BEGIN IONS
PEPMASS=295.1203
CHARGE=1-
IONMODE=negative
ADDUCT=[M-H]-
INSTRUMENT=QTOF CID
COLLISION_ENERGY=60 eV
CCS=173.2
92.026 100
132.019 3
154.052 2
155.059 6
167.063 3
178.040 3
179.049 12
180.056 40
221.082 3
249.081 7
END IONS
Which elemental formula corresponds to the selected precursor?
C16H15N4O2-
What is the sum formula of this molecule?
C16H16N4O2
Detected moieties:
carbamate; benzene ring; imidazole; pyrimidine
SMILES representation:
n1cccn2c(NC(=O)OCC)c(-c3ccc(C)cc3)nc12
